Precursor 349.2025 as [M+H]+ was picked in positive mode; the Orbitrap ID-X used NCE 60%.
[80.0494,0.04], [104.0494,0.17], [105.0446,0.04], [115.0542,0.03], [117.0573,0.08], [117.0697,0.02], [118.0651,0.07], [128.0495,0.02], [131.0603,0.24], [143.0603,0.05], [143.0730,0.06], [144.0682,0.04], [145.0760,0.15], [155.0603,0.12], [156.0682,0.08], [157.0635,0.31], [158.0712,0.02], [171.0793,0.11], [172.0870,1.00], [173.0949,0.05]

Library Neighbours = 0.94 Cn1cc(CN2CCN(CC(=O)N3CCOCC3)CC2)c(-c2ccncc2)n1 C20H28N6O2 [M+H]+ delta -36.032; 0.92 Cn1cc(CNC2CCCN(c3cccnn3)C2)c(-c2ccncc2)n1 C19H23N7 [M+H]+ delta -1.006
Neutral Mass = 348.1950
Formula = C21H24N4O
Fragments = 172.0870 C10H10N3+; 157.0635 C9H7N3+; 156.0682 C10H8N2+; 155.0603 C10H7N2+; 143.0730 C10H9N+; 118.0651 C8H8N+; 117.0573 C8H7N+; 104.0494 C7H6N+
Smiles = Cn1cc(CNCC2(O)CCCc3ccccc32)c(-c2ccncc2)n1
